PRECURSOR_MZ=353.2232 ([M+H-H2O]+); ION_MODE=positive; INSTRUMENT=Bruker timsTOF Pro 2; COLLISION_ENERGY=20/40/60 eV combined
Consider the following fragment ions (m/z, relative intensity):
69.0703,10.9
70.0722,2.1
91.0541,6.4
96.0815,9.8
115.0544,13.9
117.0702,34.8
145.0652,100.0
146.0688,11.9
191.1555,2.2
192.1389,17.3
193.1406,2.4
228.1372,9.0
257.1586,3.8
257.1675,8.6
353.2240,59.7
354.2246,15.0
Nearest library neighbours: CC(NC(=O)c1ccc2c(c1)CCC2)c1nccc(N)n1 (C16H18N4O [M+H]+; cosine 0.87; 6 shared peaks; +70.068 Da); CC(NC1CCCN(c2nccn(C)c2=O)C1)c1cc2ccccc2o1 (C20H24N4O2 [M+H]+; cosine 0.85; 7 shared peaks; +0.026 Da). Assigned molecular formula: C22H30N2O3. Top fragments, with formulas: 192.1389 C12H18NO+; 145.0652 C10H9O+; 117.0702 C9H9+. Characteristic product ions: 91.0541 = benzyl/tropylium. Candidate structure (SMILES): c1ccc2c(c1C(=O)NCC1(O)CCN(C(=O)C(C)(C)C=C)CC1)CCC2.
